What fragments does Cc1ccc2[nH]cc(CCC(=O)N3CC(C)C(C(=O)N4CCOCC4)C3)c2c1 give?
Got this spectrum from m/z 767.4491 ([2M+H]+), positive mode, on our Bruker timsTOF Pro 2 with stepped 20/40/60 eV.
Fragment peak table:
# +++ (30-100%)
199.1440,384.2282
# + (0-5%)
112.0746,241.1539
